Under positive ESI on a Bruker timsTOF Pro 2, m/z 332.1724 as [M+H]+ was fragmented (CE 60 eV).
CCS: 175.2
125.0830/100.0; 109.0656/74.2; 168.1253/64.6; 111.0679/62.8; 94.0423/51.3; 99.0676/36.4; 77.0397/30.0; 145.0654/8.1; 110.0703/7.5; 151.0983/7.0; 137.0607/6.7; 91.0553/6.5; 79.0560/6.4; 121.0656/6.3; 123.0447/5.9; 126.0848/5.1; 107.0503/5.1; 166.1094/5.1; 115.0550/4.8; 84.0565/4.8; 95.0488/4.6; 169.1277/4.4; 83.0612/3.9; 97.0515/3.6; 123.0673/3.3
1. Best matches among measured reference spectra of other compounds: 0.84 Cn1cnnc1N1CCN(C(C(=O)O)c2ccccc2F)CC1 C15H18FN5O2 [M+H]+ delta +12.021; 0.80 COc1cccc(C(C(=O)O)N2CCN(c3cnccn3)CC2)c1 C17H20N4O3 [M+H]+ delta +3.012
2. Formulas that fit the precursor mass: C16H21N5O3 (+2.1 ppm), C14H26N3O4P (-2.9 ppm), C10H23F2N5O5 (-4.8 ppm), C11H19F2N9O (-8.9 ppm), C13H22F5N3O (-9.6 ppm); 35 CHNOPSFCl formulas within 10 ppm
3. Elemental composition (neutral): C16H21N5O3
4. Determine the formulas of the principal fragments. 168.1253 C7H14N5+; 125.0830 C5H9N4+; 109.0656 C7H9O+
5. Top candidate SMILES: COc1cccc(C(C(=O)O)N2CCN(c3nncn3C)CC2)c1
